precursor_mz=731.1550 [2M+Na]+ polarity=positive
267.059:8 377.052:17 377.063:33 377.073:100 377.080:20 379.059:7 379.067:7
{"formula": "C14H18N4O3S2", "instrument": "Bruker timsTOF Pro 2", "collision_energy": "40 eV", "ccs": "267.6"}
